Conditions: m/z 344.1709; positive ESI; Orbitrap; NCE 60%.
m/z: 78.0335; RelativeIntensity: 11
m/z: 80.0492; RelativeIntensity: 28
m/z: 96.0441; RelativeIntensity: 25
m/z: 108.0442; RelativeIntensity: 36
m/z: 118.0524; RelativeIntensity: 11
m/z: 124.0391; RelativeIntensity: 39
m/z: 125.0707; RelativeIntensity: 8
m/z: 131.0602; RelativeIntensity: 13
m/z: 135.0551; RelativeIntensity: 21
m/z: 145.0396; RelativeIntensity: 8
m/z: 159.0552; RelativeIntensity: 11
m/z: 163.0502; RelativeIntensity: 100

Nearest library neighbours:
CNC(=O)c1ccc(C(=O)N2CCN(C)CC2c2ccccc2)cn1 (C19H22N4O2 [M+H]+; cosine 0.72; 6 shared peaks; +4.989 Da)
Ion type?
[M+H]+
Formulas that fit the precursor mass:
C17H29NO2S2 (-1.0 ppm), C14H27F2NO4S (+2.1 ppm), C17H21N5O3 (-2.4 ppm); 21 CHNOPSFCl formulas within 5 ppm
What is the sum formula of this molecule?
C17H21N5O3
What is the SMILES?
CNC(=O)c1ccc(C(=O)N2CCN(Cc3cc(C)no3)CC2)cn1
